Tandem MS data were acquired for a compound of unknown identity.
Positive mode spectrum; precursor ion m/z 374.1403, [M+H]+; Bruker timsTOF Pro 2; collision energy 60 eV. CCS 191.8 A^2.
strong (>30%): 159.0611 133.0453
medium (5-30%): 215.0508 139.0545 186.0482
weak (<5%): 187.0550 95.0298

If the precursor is [M+H]+, then M = 374.1403 - 1.0073 = 373.1330 Da.
Within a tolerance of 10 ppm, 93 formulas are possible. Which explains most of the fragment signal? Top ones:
C13H20FN7O3S -0.6 ppm, 100%
C20H20FNO5 +1.3 ppm, 100%
C21H16FN5O -2.3 ppm, 100%
C13H18ClF2N9 -3.1 ppm, 100%
Spectrum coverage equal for C20H20FNO5 and C21H16FN5O. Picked C20H20FNO5, +1.3 ppm, RDBE 11.
Observed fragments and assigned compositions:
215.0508 C13H8FO2+, loss of C7H13NO3
187.0550 C12H8FO+, loss of C8H13NO4
186.0482 C12H7FO+, loss of C8H14NO4
159.0611 C11H8F+, loss of C9H13NO5
139.0545 C11H7+, loss of C9H14FNO5
Candidate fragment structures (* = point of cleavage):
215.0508 *C(=O)c1ccc(Oc2cccc(F)c2)cc1
187.0550 *c1ccc(Oc2cccc(F)c2)cc1
186.0482 *c1ccc(Oc2cccc(F)c2)cc1
The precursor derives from 2-{1-[4-(3-fluorophenoxy)phenyl]-N-(oxan-4-yl)formamido}acetic acid (C20H20FNO5), SMILES O=C(O)CN(C(=O)c1ccc(Oc2cccc(F)c2)cc1)C1CCOCC1.
